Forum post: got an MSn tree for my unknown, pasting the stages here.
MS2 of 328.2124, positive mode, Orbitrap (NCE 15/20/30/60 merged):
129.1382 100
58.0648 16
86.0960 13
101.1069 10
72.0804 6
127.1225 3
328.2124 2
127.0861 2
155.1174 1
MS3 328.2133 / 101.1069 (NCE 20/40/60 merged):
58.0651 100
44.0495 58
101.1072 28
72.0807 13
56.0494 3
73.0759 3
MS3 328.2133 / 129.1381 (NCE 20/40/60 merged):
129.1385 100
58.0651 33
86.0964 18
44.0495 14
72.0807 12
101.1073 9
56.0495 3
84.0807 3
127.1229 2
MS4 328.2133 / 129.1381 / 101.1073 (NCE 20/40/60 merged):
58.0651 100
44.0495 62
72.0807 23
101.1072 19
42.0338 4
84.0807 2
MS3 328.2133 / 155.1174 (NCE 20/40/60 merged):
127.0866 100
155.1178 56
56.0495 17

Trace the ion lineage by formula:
C18H26N5O+, minus C13H13N3O gives C5H13N2+
C18H26N5O+, minus C11H9N3O gives C7H17N2+, minus C2H4 gives C5H13N2+
C18H26N5O+, minus C10H11N3 gives C8H15N2O+
Ion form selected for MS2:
[M+H]+
What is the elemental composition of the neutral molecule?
C18H25N5O
Structural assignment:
CCN1CCCN(C(=O)Nc2cnn(Cc3ccccc3)c2)CC1
